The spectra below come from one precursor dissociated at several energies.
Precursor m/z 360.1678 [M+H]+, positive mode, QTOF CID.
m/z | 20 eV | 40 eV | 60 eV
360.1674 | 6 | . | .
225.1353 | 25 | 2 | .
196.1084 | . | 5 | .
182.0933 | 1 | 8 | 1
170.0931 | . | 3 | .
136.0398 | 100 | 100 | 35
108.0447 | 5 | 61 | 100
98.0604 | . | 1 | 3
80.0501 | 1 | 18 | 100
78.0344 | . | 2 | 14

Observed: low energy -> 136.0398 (C7H6NO2+) base peak; high energy -> 108.0447 (C6H6NO+) base peak.
Fragments	225.1353 C10H17N4O2+, 136.0398 C7H6NO2+, 108.0447 C6H6NO+, 80.0501 C5H6N+, 78.0344 C5H4N+
Formula	C17H21N5O4
Smiles	Cc1noc(C2CN(C3CN(C(=O)Cn4ccccc4=O)C3)CCO2)n1
